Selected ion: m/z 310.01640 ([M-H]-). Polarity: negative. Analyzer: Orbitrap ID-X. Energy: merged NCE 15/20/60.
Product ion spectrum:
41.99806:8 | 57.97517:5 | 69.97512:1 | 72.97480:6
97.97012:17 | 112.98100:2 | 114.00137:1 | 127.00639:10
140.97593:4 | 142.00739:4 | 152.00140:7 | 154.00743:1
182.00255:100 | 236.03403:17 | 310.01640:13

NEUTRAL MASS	311.0244
PRECURSOR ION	C11H9ClN5O2S-
FRAGMENTS	182.00255 C6H4N3O2S-; 127.00639 C5H4ClN2-; 72.97480 C2HOS-; 57.97517 CNS-; 41.99806 CNO-
DIAGNOSTIC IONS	41.99806 = cyanate
FORMULA	C11H10ClN5O2S
RDBE	9
GROUPS	amide, thioether, pyridine, aryl chloride
SMILES	Cc1n[nH]c(SCC(=O)Nc2ccc(Cl)cn2)nc1=O
